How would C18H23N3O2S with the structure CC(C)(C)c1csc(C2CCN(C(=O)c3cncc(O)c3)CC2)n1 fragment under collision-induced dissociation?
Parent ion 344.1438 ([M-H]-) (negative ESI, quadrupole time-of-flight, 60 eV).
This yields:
strong (>30%): 94.029 [C5H4NO-] 328.113 [C17H18N3O2S-]
medium (5-30%): 93.020 [C5H3NO-] 149.039 163.051 [C8H7N2O2-] 173.041 182.063 230.096
weak (<5%): 113.044
